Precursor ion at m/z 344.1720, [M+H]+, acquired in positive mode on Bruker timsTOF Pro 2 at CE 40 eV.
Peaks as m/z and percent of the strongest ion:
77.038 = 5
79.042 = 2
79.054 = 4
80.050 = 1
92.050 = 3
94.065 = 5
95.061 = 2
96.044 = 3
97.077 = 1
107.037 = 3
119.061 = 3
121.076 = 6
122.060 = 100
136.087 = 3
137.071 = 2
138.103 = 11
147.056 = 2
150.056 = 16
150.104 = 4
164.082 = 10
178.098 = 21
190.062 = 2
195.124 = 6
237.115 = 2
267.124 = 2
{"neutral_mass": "343.1644", "precursor_ion": "C17H22N5O3+", "formula": "C17H21N5O3", "groups": "amide, lactam, methoxy, pyridine, pyrazole", "smiles": "COc1cccc(CC(=O)NC2CC(=O)N(C)C2c2ccnn2C)n1"}
